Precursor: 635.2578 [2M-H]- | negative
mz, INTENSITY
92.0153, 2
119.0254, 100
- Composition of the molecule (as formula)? C15H18N4O4
- Which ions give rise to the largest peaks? 119.0254 C6H3N2O-
- IHD? 9
- Propose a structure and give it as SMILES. O=C(O)CCCNC(=O)N1CCC(Oc2ccc(C#N)cn2)C1
- Which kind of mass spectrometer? Bruker timsTOF Pro 2
- Energy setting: 60 eV
- Collision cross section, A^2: 240.5
